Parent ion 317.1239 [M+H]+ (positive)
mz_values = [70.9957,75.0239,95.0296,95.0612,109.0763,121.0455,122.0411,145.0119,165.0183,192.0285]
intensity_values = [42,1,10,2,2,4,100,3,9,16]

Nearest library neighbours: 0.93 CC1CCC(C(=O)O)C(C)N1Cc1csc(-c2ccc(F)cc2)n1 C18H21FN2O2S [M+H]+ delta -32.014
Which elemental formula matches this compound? C16H17FN4S
Can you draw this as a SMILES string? n1cc(C)cn1CCNCc1csc(-c2ccc(F)cc2)n1
MS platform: Bruker timsTOF Pro 2
Which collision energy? 60 eV
Collision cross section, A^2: 175.6
